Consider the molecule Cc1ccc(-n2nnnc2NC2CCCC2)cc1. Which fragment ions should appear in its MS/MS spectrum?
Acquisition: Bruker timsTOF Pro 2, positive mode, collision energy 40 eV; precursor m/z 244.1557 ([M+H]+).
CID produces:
INTENSE (> 30 %):
91.0544 / 106.0653 / 118.0652 / 133.0638 / 133.0762
MODERATE (5–30 %):
77.0387 / 79.0541 / 104.0505 / 118.0526 / 131.0609 / 176.0925
FAINT (≤ 5 %):
94.0659 / 116.0494 / 121.0754 / 132.0684 / 147.0804
